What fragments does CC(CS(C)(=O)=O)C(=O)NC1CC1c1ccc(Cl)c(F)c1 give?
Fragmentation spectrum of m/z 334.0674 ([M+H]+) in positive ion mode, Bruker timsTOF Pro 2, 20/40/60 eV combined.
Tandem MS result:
High (> 30 %): [134.0535 [C9H7F+] / 143.0069 [C7H5ClF+] / 149.0273 [C5H9O3S+] / 169.0222 [C9H7ClF+] / 186.0488 [C9H10ClFN+]]
Mid (5–30 %): [131.0169 / 133.0455 [C9H6F+] / 254.0746 [C13H14ClFNO+]]
CCS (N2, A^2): 180.9
